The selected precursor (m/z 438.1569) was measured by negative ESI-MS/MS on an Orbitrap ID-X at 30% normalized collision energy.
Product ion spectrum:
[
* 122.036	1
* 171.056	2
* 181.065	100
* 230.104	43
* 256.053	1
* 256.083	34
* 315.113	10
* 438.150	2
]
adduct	[M-H]-
formula	C25H21N5O3
smiles	Cc1cc(NC(=O)C2c3ccccc3Oc3ccccc32)n(-c2nc(=O)c3c([nH]2)CCC3)n1
